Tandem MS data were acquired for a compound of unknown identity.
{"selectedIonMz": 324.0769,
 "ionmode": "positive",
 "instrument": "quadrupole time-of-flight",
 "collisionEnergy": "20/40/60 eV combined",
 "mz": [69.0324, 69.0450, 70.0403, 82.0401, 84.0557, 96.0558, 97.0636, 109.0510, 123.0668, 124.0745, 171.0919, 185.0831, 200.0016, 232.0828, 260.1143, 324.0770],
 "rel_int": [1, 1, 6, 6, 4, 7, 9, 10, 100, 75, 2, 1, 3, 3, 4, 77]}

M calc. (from [M+H]+): 324.0769 - 1.0073 = 323.0696 Da
formula_candidates=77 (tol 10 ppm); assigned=C12H13N5O4S; error=+2.5 ppm; rdbe=9
Reading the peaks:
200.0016 C7H6NO4S+, loss of C5H8N4
123.0668 C5H7N4+, loss of C7H7NO4S
109.0510 C4H5N4+, loss of C8H9NO4S
96.0558 C4H6N3+, loss of C8H8N2O4S
84.0557 C3H6N3+, loss of C9H8N2O4S
82.0401 C3H4N3+, loss of C9H10N2O4S
70.0403 C2H4N3+, loss of C10H10N2O4S
Best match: 4-(2-methyl-6-nitrobenzenesulfonyl)-4H,5H,6H,7H-[1,2,4]triazolo[1,5-a]pyrimidine (C12H13N5O4S), SMILES Cc1cccc([N+](=O)[O-])c1S(=O)(=O)N1CCCn2ncnc21
